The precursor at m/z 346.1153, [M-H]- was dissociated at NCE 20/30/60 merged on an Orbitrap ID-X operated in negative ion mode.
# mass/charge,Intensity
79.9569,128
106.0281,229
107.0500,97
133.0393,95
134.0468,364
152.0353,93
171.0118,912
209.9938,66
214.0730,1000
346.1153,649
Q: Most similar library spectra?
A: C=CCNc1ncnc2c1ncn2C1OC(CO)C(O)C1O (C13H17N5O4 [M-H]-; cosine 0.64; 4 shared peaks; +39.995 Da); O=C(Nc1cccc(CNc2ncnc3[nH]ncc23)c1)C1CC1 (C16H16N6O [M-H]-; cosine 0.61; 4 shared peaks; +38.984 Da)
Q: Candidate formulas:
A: C15H17N5O5 (-1.1 ppm), C17H27Cl2NS (-4.5 ppm), C16H13N9O (-5.0 ppm); 33 CHNOPSFCl formulas within 5 ppm
Q: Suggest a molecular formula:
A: C15H17N5O5
Q: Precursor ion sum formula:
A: C15H16N5O5-
Q: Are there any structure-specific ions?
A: 134.0468 = deprotonated adenine
Q: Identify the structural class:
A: Nucleosides, nucleotides, and analogues > Purine nucleosides
Q: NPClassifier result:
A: Alkaloids; Pseudoalkaloids; Purine alkaloids
Q: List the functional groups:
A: alcohol, furan, imidazole, pyrimidine
Q: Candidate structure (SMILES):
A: OCC1OC(n2cnc3c(NCc4ccco4)ncnc32)C(O)C1O
Q: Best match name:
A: Kinetin riboside
Q: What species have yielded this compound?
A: Cocos nucifera
